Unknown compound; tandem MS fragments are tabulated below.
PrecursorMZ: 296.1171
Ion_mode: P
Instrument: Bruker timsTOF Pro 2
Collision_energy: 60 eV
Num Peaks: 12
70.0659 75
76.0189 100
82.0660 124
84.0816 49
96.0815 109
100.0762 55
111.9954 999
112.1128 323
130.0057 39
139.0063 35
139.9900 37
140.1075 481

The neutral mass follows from [M+H]+ as 296.1171 - 1.0073 = 295.1098 Da.
30 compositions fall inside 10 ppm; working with C14H18ClN3O2 (+3.6 ppm; RDBE 7).
Assigned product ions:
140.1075 C8H14NO+, loss of C6H5ClN2O
112.1128 C7H14N+, loss of C7H5ClN2O2
111.9954 C5H3ClN+, loss of C9H16N2O2
96.0815 C6H10N+, loss of C8H9ClN2O2
82.0660 C5H8N+, loss of C9H11ClN2O2
In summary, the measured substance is O=C1CCCCN1C(C)CNC(=O)c1ccc(Cl)cn1, of composition C14H18ClN3O2.
FYI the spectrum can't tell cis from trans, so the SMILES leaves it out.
